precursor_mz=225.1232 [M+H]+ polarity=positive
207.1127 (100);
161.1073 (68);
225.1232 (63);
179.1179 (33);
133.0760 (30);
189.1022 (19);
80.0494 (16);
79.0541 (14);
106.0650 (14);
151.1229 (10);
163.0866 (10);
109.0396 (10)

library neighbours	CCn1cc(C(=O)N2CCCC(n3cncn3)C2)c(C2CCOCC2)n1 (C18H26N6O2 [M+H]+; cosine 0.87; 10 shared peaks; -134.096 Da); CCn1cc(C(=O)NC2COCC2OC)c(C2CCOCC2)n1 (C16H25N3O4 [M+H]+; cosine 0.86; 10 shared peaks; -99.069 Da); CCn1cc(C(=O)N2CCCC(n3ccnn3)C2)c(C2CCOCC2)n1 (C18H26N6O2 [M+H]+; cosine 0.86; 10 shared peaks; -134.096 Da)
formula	C11H16N2O3
fragments	207.1127 C11H15N2O2+, 189.1022 C11H13N2O+, 179.1179 C10H15N2O+, 161.1073 C10H13N2+, 133.0760 C8H9N2+
neutral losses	H2O (water) to 207.1127; H4O2 (two waters) to 189.1022; CH2O2 (formic acid (or H2O + CO)) to 179.1179
groups	carboxylic acid; pyrazole
smiles	CCn1cc(C(=O)O)c(C2CCOCC2)n1
name	1-ethyl-3-(oxan-4-yl)-1H-pyrazole-4-carboxylic acid
instrument	Orbitrap ID-X, MSn scans merged into one pseudo-MS2
collision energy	merged NCE 15/20/30/40/60
